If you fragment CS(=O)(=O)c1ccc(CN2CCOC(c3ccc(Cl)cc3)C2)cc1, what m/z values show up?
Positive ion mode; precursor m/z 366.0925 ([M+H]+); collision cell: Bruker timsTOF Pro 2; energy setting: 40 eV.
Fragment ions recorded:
197.061 (3), 169.032 (5, C8H9O2S+), 166.042 (6, C9H9ClN+), 107.050 (100, C7H7O+), 77.039 (3, C6H5+)
CCS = 195.4
